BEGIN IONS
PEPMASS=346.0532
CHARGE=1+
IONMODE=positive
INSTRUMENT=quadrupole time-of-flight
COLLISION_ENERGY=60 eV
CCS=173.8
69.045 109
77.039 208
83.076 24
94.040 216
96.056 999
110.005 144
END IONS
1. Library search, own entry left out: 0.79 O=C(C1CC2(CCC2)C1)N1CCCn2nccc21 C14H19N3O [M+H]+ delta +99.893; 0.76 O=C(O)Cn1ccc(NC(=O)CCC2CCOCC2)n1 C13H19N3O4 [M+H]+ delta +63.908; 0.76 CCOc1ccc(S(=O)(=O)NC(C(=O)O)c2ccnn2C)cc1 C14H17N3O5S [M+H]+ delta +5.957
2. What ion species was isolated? [M+H]+
3. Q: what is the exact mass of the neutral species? 345.0453
4. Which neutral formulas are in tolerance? C18H13F2NS2 (+0.5 ppm), C12H15N3O5S2 (+1.8 ppm), C16H13ClN3O2P (+7.3 ppm); 105 CHNOPSFCl formulas within 10 ppm
5. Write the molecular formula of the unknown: C12H15N3O5S2
6. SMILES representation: COCCn1ccc(NS(=O)(=O)c2cc(C)c(C(=O)O)s2)n1
